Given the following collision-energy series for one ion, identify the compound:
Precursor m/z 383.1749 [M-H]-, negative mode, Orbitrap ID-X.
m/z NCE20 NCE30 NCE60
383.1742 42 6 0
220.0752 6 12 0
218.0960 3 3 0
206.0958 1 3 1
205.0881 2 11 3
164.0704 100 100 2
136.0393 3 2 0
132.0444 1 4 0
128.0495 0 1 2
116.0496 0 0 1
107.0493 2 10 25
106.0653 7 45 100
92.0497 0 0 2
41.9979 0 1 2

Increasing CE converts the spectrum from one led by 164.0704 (C9H10NO2-) to one led by 106.0653 (C7H8N-).
Fragment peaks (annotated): 205.0881 C15H11N-; 164.0704 C9H10NO2-; 107.0493 C7H7O-; 106.0653 C7H8N-
Neutral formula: C25H24N2O2
Q: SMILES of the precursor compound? Cc1cccc(OCC(=O)NCC(c2ccccc2)c2c[nH]c3ccccc23)c1
